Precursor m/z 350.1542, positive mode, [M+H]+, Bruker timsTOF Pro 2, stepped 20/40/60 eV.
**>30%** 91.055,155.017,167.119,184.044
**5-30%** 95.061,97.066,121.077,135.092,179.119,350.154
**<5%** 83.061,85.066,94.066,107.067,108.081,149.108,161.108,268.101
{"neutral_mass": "349.1460", "precursor_ion": "C17H24N3O3S+", "formula": "C17H23N3O3S", "groups": "sulfonamide; benzene ring; pyrazole", "smiles": "Cc1ccccc1S(=O)(=O)NCC1CCCOC1c1cnn(C)c1"}
